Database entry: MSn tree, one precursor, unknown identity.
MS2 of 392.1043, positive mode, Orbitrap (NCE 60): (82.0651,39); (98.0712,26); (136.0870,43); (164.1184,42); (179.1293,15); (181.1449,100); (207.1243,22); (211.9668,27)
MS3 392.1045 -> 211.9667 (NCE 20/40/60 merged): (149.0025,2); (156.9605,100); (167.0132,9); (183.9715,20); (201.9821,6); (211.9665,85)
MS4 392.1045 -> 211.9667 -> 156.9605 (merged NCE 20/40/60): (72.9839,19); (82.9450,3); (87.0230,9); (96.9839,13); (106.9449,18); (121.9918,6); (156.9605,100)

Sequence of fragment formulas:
C18H20Cl2N5O+ -(C9H16N4)-> C9H4Cl2NO+ -(C2HNO)-> C7H3Cl2+
Question: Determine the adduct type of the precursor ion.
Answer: [M+H]+
Question: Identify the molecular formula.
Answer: C18H19Cl2N5O
Question: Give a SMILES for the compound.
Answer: CCn1cnnc1C1CCN(C(=O)c2cc3c(Cl)c(Cl)ccc3[nH]2)CC1
